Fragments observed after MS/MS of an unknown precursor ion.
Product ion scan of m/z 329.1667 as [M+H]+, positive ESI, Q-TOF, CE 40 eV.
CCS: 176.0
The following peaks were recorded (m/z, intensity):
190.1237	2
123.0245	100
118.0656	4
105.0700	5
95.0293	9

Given [M+H]+, one obtains M = 329.1667 - 1.0073 = 328.1594 Da.
Formula: C19H21FN2O2, +2.2 ppm, RDBE 10 (one of 42 candidates at 10 ppm).
Top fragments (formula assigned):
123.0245 C7H4FO+, loss of C12H18N2O
118.0656 C8H8N+, loss of C11H14FNO2
105.0700 C8H9+, loss of C11H13FN2O2
95.0293 C6H4F+, loss of C13H18N2O2
Pieces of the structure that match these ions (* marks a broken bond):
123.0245 *C(=O)c1ccc(F)cc1
118.0656 *Cc1ccccc1CN*
105.0700 *Cc1ccccc1C*
95.0293 *c1ccc(F)cc1
Confirmed: c1cc(F)ccc1C(=O)NCc1ccccc1CN1CCOCC1 (C19H21FN2O2).
